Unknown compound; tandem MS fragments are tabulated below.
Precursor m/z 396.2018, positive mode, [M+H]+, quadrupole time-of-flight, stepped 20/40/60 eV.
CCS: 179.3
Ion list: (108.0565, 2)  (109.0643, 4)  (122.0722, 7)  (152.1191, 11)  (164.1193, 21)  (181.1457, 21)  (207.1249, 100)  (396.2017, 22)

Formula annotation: C19H24F3N5O
What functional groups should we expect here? urea, benzene ring, trifluoromethyl
Annotation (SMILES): CC(NC(=O)NCCc1nnc2n1CCCCC2)c1ccc(C(F)(F)F)cc1
Which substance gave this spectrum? 3-(2-{5H,6H,7H,8H,9H-[1,2,4]triazolo[4,3-a]azepin-3-yl}ethyl)-1-[(1R)-1-[4-(trifluoromethyl)phenyl]ethyl]urea
